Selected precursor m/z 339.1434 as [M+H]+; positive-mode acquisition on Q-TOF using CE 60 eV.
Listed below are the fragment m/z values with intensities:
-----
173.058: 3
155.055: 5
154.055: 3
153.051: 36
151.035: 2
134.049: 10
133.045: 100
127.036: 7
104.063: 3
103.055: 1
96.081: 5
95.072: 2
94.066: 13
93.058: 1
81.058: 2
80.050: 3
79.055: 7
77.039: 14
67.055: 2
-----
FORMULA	C16H17F3N4O
SMILES	CC(NC(=O)C1CCc2[nH]nnc2C1)c1ccc(C(F)(F)F)cc1
